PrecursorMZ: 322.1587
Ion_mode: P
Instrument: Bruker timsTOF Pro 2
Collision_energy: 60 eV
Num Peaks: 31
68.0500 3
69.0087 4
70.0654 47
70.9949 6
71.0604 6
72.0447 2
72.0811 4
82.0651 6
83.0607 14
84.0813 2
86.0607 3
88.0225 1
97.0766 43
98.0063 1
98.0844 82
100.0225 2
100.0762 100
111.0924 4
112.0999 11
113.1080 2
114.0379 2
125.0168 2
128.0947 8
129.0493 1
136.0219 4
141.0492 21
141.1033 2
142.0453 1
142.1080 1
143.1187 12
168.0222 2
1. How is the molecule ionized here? [M+H]+
2. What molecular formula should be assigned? C16H23N3O2S
3. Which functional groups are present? amide, alcohol, tertiary amine, thioether, benzene ring, piperazine
4. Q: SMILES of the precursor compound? O=C(CN1CCN(CCO)CC1)N1CCSc2ccccc21
